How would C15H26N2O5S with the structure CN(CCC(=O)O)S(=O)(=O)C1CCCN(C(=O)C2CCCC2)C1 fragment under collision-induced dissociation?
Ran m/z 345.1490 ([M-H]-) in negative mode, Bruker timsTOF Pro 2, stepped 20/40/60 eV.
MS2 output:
strong (>30%): 273.1284 345.1495
medium (5-30%): 93.9974 102.0563 177.0707 242.0860
weak (<5%): 64.9710
CCS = 176.2
